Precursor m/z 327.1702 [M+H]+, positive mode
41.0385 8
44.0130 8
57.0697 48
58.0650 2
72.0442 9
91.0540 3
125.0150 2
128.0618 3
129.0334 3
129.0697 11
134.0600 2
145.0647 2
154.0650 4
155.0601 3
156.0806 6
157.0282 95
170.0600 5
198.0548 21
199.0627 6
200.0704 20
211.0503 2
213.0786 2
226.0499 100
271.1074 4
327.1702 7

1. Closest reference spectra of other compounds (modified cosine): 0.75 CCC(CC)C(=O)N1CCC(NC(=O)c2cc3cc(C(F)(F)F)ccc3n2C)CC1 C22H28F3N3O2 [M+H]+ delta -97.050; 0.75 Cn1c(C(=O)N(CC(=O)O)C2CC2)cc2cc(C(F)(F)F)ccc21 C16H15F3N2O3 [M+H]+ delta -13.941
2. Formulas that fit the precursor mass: C17H24F2N2S (+0.3 ppm), C19H22N2O3 (-0.4 ppm), C14H25F3N2OS (-3.2 ppm); 18 CHNOPSFCl formulas within 5 ppm
3. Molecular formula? C19H22N2O3
4. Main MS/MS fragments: 226.0499 C13H8NO3+; 200.0704 C12H10NO2+; 199.0627 C12H9NO2+; 198.0548 C12H8NO2+; 156.0806 C11H10N+; 72.0442 C3H6NO+; 57.0697 C4H9+; 41.0385 C3H5+
5. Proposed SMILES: CCCCN(CC)C(=O)c1cc2c(=O)oc3ccccc3c2n1C
6. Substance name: N-BUTYL-N-ETHYL-1-METHYL-4-OXO-1H,4H-CHROMENO[4,3-B]PYRROLE-2-CARBOXAMIDE
7. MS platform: Orbitrap ID-X
8. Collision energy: 60% (normalized)
